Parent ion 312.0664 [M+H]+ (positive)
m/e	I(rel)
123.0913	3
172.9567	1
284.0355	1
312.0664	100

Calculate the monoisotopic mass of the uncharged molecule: 311.0592. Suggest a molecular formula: C14H15Cl2N3O. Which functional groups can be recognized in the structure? amide, benzene ring, pyrazole, aryl chloride. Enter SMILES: CCn1nc(C)c(NC(=O)c2c(Cl)cccc2Cl)c1C. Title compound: 2,6-dichloro-N-(1-ethyl-3,5-dimethyl-1H-pyrazol-4-yl)benzamide. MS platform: Orbitrap ID-X. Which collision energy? 20% (normalized).
